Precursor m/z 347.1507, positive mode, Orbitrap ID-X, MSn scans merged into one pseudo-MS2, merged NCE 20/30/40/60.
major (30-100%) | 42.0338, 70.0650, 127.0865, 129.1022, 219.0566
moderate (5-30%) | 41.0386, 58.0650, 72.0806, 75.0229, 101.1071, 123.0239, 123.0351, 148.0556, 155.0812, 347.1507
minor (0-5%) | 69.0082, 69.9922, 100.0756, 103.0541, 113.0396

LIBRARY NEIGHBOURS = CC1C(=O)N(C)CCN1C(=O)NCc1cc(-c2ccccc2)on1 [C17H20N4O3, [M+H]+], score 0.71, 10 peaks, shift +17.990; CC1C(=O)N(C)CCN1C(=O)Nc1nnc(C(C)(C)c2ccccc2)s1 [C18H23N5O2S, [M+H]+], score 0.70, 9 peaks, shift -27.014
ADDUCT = [M+H]+
NEUTRAL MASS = 346.1441
CANDIDATE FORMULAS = C12H20ClFN8O (+0.5 ppm), C20H18N4O2 (+1.3 ppm), C17H19FN4O3 (-2.0 ppm); 38 CHNOPSFCl formulas within 5 ppm
FORMULA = C17H19FN4O3
FRAGMENTS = 219.0566 C11H8FN2O2+; 129.1022 C6H13N2O+; 127.0865 C6H11N2O+; 75.0229 C6H3+; 70.0650 C4H8N+; 58.0650 C3H8N+; 42.0338 C2H4N+; 41.0386 C3H5+
SMILES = Cc1c(NC(=O)N2CC(=O)N(C)C(C)C2)noc1-c1ccccc1F
